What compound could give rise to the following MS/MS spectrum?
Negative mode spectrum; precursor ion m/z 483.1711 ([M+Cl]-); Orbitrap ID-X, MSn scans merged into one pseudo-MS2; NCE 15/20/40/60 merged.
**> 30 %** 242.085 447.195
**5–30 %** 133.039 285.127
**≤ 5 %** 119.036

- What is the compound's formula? C24H25FN6O2
- Translate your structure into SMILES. c12ncnc(NCc3ccc(F)cc3)c1cnn2CCNC(=O)c1ccc(OC(C)C)cc1
